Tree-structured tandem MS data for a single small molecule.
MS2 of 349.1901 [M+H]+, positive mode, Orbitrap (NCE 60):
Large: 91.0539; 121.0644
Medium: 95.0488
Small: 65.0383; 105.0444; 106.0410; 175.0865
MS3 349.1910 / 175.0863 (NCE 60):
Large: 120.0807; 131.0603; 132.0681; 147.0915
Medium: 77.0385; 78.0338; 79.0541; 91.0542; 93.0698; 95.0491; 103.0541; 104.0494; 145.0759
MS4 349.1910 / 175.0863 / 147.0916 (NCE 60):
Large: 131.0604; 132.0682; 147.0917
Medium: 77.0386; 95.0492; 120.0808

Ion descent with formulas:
C22H25N2O2+, minus C12H14O gives C10H11N2O+, minus CO gives C9H11N2+
Question: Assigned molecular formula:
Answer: C22H24N2O2
Question: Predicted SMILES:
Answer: C(c1cccc(OC)c1)N1C(=O)C2CCCC2=Nc2cc(C)c(C)cc21
